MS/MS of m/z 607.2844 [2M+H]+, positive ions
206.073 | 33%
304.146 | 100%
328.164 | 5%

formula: C16H18FN3O2
precursor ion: C32H37F2N6O4+
instrument: Bruker timsTOF Pro 2
collision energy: 20 eV
ccs: 236.4
